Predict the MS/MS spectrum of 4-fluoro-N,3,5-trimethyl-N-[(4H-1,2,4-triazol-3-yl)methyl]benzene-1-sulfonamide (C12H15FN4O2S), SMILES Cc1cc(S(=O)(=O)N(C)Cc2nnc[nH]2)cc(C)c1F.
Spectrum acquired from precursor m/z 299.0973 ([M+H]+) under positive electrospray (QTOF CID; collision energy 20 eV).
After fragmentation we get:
strong (>30%): 299.0979 187.0228
medium (5-30%): 218.0651 111.0671 175.0291 123.0610 268.0558 82.0408
CCS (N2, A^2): 172.4
